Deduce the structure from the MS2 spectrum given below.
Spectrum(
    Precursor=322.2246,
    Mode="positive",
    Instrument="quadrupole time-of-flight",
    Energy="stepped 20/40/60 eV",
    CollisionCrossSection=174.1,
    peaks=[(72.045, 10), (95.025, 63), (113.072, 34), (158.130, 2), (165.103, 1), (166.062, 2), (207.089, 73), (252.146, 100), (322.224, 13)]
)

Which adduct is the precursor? [M+H]+. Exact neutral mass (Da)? 321.2165. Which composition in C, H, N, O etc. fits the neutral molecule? C16H27N5O2. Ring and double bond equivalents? 6. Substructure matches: amide, urea, piperazine, pyrazole. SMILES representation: CCC(CC)n1nccc1C(=O)N1CCN(C(=O)N(C)C)CC1.
